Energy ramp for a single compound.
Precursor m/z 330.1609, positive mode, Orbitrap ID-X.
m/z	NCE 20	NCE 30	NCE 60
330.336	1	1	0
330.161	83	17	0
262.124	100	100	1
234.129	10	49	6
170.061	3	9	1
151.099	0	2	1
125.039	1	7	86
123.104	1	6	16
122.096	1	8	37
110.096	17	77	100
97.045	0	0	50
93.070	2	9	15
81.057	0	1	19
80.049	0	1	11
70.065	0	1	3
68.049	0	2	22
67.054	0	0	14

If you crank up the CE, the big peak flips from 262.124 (C15H17FNO2+) to 110.096 (C7H12N+).
adduct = [M+H]+
fragments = 262.124 C15H17FNO2+; 234.129 C14H17FNO+; 125.039 C7H6FO+; 123.104 C8H13N+; 122.096 C8H12N+; 110.096 C7H12N+; 97.045 C6H6F+; 93.070 C7H9+
formula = C18H20FN3O2
smiles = O=C(COc1ccccc1F)N1C2CCC1CC(n1cccn1)C2
